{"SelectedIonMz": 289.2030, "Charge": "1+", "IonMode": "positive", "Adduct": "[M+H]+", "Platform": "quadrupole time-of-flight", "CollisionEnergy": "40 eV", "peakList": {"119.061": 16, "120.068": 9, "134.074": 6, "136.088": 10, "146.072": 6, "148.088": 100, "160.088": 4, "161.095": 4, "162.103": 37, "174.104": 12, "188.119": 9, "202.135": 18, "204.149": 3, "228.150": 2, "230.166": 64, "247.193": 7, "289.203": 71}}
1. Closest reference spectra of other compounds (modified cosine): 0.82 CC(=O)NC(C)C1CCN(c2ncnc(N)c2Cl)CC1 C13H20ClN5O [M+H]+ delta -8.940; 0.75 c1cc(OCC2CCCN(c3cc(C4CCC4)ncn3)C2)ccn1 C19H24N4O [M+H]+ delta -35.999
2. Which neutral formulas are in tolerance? C16H24N4O (+2.5 ppm), C14H29N2O2P (-3.3 ppm), C15H29ClN2O (-3.9 ppm), C11H24F4N4 (+7.0 ppm), C9H21FN10 (+7.8 ppm); 9 CHNOPSFCl formulas within 10 ppm
3. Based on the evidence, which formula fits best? C16H24N4O
4. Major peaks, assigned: 230.166 C14H20N3+; 202.135 C12H16N3+; 174.104 C10H12N3+; 162.103 C9H12N3+; 148.088 C8H10N3+; 136.088 C7H10N3+; 120.068 C7H8N2+; 119.061 C7H7N2+
5. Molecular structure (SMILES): CC(=O)NC(C)C1CCN(c2ccnc(C3CC3)n2)CC1
